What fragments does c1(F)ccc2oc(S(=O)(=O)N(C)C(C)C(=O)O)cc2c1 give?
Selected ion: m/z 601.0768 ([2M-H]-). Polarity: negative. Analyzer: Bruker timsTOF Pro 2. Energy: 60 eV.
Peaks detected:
tall:
135.0245; 228.0131 [C9H7FNO3S-]
medium:
149.0273; 151.0195; 164.0514; 198.9870 [C8H4FO3S-]
